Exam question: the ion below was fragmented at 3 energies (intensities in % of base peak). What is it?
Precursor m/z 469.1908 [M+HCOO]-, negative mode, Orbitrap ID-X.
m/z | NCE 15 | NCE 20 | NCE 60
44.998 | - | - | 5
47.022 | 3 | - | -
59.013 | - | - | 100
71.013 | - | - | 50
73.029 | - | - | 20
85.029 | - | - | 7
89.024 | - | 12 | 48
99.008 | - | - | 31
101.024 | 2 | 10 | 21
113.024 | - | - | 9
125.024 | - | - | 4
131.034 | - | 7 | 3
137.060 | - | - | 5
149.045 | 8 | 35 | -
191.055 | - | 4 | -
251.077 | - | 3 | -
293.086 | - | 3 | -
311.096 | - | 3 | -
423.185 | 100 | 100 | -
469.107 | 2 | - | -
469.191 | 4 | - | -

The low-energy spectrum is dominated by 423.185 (C18H31O11-), the high-energy spectrum by 59.013 (C2H3O2-).
Product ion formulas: 423.185 C18H31O11-; 149.045 C5H9O5-; 101.024 C4H5O3-; 99.008 C4H3O3-; 89.024 C3H5O3-; 73.029 C3H5O2-; 71.013 C3H3O2-; 59.013 C2H3O2-
Give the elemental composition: C18H32O11
Identify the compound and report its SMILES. CC(=CCOC1OC(COC2OCC(O)(CO)C2O)C(O)C(O)C1O)C(C)(C)O
